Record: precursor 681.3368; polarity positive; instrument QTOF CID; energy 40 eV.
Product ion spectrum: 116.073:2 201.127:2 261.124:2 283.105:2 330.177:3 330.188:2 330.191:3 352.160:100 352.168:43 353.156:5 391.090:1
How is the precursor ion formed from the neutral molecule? [2M+Na]+. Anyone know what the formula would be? C18H23N3O3. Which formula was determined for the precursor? C36H46N6NaO6+. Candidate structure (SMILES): CC(=O)Nc1c(C)ccc(NC(=O)C2CC(=O)N(C3CC3)C2)c1C. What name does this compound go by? 1-cyclopropyl-N-(3-acetamido-2,4-dimethylphenyl)-5-oxopyrrolidine-3-carboxamide.
